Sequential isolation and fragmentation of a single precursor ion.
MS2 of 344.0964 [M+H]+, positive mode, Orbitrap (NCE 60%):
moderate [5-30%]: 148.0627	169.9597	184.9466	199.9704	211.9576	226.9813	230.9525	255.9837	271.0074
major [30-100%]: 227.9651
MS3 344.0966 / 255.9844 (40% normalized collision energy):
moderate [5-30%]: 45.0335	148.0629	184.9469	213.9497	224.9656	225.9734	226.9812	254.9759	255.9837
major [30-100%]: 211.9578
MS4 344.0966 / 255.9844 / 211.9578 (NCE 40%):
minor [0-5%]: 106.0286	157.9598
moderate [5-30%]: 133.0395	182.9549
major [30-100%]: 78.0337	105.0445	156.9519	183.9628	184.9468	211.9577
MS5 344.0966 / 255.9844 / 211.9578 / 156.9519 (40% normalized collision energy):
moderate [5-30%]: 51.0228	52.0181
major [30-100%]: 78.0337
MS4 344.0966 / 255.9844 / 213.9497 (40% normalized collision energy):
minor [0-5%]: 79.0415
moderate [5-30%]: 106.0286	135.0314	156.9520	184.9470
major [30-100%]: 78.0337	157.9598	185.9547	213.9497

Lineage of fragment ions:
C14H23BrN3O2+, minus C5H14N gives C9H9BrN2O2+, minus C2H4O gives C7H5BrN2O+, minus C2HNO gives C5H4BrN+
C14H23BrN3O2+, minus C5H14N gives C9H9BrN2O2+, minus C2H4N gives C7H5BrNO2+
Question: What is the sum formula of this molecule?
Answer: C14H22BrN3O2
Question: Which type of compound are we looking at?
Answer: Benzenoids > Phenol ethers > Aminophenyl ethers
Question: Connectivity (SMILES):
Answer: CCN(CC)CCNC(=O)c1cc(Br)c(N)cc1OC
Question: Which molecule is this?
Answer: bromopride
